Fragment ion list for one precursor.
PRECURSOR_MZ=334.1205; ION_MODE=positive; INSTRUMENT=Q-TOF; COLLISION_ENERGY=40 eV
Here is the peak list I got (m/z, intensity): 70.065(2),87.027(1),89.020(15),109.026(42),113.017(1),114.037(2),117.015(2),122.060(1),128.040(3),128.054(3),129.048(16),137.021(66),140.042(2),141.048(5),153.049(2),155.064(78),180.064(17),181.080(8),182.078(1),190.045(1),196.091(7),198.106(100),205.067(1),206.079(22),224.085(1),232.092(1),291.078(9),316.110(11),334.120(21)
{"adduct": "[M+H]+", "neutral_mass": "333.1123", "precursor_ion": "C14H19F3N3OS+", "formula": "C14H18F3N3OS", "groups": "amide, aniline nitrogen, piperazine, thiazole, trifluoromethyl", "smiles": "CCc1cnc(N2CCN(C(=O)C3CC3C(F)(F)F)CC2)s1"}
